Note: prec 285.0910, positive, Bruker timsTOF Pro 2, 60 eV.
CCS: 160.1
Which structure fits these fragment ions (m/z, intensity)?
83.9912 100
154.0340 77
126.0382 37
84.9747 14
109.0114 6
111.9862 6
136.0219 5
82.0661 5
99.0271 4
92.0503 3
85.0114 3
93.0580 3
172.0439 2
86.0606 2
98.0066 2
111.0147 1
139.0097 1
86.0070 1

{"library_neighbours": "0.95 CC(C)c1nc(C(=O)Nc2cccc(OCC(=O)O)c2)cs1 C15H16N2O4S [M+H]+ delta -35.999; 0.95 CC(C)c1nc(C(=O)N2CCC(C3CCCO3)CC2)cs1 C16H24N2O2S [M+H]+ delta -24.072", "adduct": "[M+H]+", "candidate_formulas": "C12H16N2O4S (+2.3 ppm), C13H9FN6O (+5.4 ppm), C10H13FN6OS (-6.5 ppm), C10H19ClFN2O2P (-6.9 ppm); 42 CHNOPSFCl formulas within 10 ppm", "formula": "C12H16N2O4S", "precursor_ion": "C12H17N2O4S+", "fragments": "154.0340 C7H8NOS+, 136.0219 C7H6NS+, 126.0382 C6H8NS+, 111.9862 C4H2NOS+, 109.0114 C6H5S+, 83.9912 C3H2NS+", "smiles": "CC(C)c1nc(C(=O)N2CCOC(C(=O)O)C2)cs1"}
